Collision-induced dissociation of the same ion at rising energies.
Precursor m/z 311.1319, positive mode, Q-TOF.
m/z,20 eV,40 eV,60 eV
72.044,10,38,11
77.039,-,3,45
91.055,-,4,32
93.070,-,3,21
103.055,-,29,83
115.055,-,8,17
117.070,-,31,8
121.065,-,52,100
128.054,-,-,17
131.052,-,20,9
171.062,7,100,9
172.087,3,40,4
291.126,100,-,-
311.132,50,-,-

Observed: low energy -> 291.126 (C14H16FN4O2+) base peak; high energy -> 121.065 (C8H9O+) base peak.
Fragmented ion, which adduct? [M+H]+. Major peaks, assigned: 291.126 C14H16FN4O2+; 171.062 C9H9F2O+; 121.065 C8H9O+; 103.055 C8H7+; 93.070 C7H9+; 91.055 C7H7+; 77.039 C6H5+; 72.044 C3H6NO+. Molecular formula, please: C14H16F2N4O2. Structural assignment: CC(NC(=O)CCn1cncn1)c1cccc(OC(F)F)c1.
